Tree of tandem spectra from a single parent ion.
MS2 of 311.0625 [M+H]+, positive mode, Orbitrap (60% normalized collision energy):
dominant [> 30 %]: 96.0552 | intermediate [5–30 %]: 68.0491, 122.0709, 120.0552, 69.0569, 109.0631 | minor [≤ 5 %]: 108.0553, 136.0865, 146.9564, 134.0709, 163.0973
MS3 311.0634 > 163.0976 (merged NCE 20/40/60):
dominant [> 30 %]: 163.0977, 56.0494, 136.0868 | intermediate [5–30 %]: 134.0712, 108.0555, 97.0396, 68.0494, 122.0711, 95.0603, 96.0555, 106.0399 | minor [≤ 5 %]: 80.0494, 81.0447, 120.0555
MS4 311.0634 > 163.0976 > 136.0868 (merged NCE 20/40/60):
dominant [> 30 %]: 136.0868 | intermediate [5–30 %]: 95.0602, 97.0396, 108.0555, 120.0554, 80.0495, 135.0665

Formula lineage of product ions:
C12H15N4O2S2+ -(C4H4O2S2)-> C8H11N4+ -(CHN)-> C7H10N3+
{"formula": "C12H14N4O2S2", "smiles": "O=S(=O)(c1cccs1)N1CCN(c2ncccn2)CC1"}
